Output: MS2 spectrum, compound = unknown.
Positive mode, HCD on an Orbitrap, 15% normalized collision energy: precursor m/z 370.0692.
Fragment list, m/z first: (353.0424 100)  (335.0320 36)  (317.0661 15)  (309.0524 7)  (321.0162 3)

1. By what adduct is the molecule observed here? [M+NH4]+
2. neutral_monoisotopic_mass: 352.0350
3. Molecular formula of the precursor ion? C16H17ClNO7+
4. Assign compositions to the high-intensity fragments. 353.0424 C16H14ClO7+, 335.0320 C16H12ClO6+, 321.0162 C15H10ClO6+, 317.0661 C16H13O7+, 309.0524 C15H14ClO5+
5. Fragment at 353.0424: C16H14ClO7+
6. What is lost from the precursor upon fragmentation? H3N (ammonia from the adduct) to 353.0424
7. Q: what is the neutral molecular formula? C16H13ClO7
8. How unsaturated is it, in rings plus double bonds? 10
9. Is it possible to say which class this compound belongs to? Phenylpropanoids and polyketides > Isocoumarins and derivatives
10. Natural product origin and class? Shikimates and Phenylpropanoids > Coumarins
11. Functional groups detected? ketone, phenol, alcohol, methoxy, benzene ring
12. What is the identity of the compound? (1R)-2-chloro-1,7-dihydroxy-3,9-dimethoxy-1-methylbenzo[c]chromene-4,6-dione
13. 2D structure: COC1=C(Cl)C(C)(O)c2c(oc(=O)c3c(O)cc(OC)cc23)C1=O
14. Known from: Rhizopycnis vagum
